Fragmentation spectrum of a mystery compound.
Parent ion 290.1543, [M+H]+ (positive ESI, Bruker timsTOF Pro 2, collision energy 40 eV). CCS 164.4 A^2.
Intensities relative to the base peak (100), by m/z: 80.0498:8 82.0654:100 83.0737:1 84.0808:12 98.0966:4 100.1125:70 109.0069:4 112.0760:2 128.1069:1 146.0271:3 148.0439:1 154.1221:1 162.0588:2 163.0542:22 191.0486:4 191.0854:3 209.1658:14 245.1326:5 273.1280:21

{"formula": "C12H23N3O3S", "name": "4-(azepane-1-carbonyl)piperidine-1-sulfonamide", "smiles": "NS(=O)(=O)N1CCC(C(=O)N2CCCCCC2)CC1"}
